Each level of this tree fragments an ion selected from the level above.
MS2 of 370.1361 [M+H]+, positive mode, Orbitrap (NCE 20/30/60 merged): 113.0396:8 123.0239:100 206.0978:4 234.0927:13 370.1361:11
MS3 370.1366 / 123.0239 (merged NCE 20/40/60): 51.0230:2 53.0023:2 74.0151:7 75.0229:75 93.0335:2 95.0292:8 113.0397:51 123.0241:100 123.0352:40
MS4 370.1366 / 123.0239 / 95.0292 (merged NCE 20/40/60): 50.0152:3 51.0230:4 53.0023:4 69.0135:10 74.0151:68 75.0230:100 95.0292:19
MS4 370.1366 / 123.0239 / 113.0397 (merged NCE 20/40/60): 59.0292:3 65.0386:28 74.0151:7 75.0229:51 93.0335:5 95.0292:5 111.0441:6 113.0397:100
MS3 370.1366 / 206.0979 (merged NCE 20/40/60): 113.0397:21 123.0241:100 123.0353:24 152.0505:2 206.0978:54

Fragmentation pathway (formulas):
C20H18F2N3O2+, minus C13H14FN3O gives C7H4FO+, minus CO gives C6H4F+
C20H18F2N3O2+, minus C8H5FN2O gives C12H13FNO+
What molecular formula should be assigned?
C20H17F2N3O2
Annotated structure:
O=C(c1ccc(F)cc1)N1CCCC(c2nc(-c3ccc(F)cc3)no2)C1
Give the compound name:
(R)-ADX-47273
